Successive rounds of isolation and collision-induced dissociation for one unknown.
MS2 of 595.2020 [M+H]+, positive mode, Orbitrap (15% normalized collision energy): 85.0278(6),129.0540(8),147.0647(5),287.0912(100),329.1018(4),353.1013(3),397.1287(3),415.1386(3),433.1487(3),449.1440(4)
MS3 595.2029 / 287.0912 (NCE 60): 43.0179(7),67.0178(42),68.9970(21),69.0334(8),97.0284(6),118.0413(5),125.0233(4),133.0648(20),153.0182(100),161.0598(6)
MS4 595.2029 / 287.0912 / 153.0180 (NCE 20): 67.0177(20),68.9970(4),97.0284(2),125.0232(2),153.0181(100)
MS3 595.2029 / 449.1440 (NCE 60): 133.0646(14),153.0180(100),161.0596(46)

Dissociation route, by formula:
C28H35O14+, minus C12H20O9 gives C16H15O5+, minus C9H10O gives C7H5O4+
C28H35O14+, minus C6H10O4 gives C22H25O10+
1. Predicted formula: C28H34O14
2. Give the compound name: Poncirin
3. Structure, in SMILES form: COc1ccc(C2CC(=O)c3c(O)cc(OC4OC(CO)C(O)C(O)C4OC4OC(C)C(O)C(O)C4O)cc3O2)cc1
4. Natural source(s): Citrus maxima, Citrus trifoliata and others
